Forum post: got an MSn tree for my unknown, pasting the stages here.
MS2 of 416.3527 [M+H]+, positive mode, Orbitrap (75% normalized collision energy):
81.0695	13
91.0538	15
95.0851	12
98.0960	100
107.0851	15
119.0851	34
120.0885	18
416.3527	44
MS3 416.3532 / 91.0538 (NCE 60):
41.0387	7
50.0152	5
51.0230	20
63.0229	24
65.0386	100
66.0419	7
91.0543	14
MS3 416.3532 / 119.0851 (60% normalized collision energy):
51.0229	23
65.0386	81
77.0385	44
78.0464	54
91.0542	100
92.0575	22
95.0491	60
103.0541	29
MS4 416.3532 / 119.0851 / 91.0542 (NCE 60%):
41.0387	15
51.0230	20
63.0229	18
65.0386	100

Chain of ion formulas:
C27H46NO2+, minus C20H39NO2 gives C7H7+
C27H46NO2+, minus C18H35NO2 gives C9H11+, minus C2H4 gives C7H7+
1. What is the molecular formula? C27H45NO2
2. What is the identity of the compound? Hupehenine
3. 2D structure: C12CN3CC(C)CCC3C(C)C1CCC1C2CC2C1CC(O)C1CC(O)CCC12C
4. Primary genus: Fritillaria
